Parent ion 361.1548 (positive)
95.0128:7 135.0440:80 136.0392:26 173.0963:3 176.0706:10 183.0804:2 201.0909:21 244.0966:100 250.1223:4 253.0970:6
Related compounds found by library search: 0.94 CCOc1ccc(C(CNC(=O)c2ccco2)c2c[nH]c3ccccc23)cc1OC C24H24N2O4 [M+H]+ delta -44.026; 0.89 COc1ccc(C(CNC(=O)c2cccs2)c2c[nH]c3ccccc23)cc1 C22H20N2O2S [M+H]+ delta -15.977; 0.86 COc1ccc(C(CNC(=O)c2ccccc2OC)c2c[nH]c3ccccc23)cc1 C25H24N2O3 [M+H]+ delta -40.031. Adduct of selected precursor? [M+H]+. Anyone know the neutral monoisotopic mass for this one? 360.1474. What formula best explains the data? C22H20N2O3. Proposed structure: COc1ccc(C(CNC(=O)c2ccco2)c2c[nH]c3ccccc23)cc1. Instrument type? Orbitrap ID-X. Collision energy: NCE 20.
